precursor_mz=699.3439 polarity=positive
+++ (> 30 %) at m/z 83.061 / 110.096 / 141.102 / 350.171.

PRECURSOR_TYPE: [2M+H]+
Mass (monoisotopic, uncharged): 349.1669
Which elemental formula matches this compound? C17H24ClN5O
Degree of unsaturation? 8
functional_groups: amide; tertiary amine; piperidine; imidazole; aryl chloride
Molecular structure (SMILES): CN1CCCC(CNC(=O)c2cc(Cl)cn2C)C1c1cncn1C
MS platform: Bruker timsTOF Pro 2
Collision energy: 60 eV
CCS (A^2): 254.8
